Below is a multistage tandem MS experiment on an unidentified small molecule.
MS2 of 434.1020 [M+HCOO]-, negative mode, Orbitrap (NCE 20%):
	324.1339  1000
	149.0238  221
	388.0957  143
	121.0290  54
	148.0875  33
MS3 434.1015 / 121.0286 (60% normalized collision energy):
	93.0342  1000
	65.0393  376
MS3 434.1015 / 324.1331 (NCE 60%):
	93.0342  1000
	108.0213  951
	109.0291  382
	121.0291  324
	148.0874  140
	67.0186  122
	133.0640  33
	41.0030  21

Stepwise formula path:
C19H20N3O7S-, minus C12H15N3O5S gives C7H5O2-
What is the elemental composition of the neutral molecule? C18H19N3O5S
In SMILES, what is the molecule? c1cc(NC(=O)C2Oc3ccccc3OC2C)cc2c1N(C)S(=O)(=O)N2C
